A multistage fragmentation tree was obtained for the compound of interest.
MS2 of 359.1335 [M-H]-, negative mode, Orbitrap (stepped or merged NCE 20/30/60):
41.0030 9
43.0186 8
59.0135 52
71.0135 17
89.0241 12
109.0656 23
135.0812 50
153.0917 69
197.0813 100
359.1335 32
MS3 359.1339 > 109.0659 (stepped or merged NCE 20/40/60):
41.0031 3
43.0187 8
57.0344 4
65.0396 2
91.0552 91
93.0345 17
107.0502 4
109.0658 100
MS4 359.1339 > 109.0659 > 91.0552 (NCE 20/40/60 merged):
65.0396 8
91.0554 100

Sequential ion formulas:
C16H23O9- -(C9H14O8)-> C7H9O- -(H2O)-> C7H7-
formula: C16H24O9
class: Prenol lipids / Terpene glycosides
np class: Terpenoids > Monoterpenoids
smiles: CC1CCC2C(C(=O)O)=COC(OC3OC(CO)C(O)C(O)C3O)C12
